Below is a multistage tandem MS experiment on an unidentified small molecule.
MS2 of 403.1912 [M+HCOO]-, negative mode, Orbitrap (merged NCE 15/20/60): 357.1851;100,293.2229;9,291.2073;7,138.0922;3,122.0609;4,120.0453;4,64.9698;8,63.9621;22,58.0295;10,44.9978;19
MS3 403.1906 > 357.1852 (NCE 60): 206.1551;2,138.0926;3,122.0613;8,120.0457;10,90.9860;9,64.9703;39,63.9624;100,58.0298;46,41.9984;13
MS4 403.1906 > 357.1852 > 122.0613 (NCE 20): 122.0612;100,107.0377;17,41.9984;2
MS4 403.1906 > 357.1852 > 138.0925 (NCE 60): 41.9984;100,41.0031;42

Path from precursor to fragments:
C18H31N2O6S- -(CH2O2)-> C17H29N2O4S- -(C10H21NO3S)-> C7H8NO-
C18H31N2O6S- -(CH2O2)-> C17H29N2O4S- -(C9H17NO3S)-> C8H12NO-
Formula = C17H30N2O4S
Smiles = CC(=O)N1CC2(C1)C(C(=O)NC(C)(C)CC(C)(C)C)CCS2(=O)=O
Name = 2-acetyl-5,5-dioxo-N-(2,4,4-trimethylpentan-2-yl)-5lambda6-thia-2-azaspiro[3.4]octane-8-carboxamide
